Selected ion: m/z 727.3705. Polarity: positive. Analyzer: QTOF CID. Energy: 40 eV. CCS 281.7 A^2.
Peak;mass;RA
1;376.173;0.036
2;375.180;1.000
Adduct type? [2M+Na]+. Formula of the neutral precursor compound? C20H24N4O2.
